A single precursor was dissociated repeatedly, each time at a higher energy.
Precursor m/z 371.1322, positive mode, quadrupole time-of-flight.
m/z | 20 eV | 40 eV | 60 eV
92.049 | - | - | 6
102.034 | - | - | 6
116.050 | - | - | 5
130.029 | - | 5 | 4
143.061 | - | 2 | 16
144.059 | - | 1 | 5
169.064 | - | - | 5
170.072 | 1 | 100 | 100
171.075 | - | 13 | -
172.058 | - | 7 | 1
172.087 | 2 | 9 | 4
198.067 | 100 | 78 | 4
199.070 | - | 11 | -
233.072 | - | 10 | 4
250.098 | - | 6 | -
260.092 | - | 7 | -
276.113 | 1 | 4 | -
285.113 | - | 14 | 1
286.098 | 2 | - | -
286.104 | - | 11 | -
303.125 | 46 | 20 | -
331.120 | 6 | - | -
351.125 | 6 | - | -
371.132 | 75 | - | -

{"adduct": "[M+H]+", "formula": "C19H16F2N4O2", "smiles": "Cc1ccc(NC(=O)c2cccc(Nc3ncccn3)c2)cc1OC(F)F", "name": "N-[3-(difluoromethoxy)-4-methylphenyl]-3-[(pyrimidin-2-yl)amino]benzamide"}
